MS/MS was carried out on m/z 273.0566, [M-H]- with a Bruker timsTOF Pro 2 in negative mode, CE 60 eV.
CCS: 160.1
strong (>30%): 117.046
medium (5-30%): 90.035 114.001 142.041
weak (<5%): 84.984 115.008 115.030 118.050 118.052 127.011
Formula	C11H10N6OS
Name	2-[(5-amino-4H-1,2,4-triazol-3-yl)sulfanyl]-N-(4-cyanophenyl)acetamide
Smiles	N#Cc1ccc(NC(=O)CSc2nnc(N)[nH]2)cc1
